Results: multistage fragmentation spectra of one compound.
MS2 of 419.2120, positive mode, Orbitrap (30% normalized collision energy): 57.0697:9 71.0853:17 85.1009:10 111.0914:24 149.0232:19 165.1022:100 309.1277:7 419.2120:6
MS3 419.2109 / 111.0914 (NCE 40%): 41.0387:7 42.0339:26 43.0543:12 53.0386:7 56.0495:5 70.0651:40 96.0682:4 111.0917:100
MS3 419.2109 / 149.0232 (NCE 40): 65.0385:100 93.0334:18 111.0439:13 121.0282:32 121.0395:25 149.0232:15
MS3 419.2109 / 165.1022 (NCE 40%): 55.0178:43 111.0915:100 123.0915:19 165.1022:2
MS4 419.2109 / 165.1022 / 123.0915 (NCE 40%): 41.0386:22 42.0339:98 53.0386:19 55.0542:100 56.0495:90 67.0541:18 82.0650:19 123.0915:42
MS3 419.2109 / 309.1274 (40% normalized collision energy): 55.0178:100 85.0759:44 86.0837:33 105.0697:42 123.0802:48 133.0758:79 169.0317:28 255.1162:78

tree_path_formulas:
C21H31N4O3S+, minus C15H20N2O3S gives C6H11N2+
C21H31N4O3S+, minus C12H18N2O2S gives C9H13N2O+, minus C2H2O gives C7H11N2+
C21H31N4O3S+, minus C6H10N2 gives C15H21N2O3S+
Q: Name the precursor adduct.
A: [M+H]+
Q: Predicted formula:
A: C21H30N4O3S
Q: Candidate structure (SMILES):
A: Cc1ccc(S(=O)(=O)N2CCN(C(=O)CCn3nc(C)c(C)c3C)CC2)cc1C
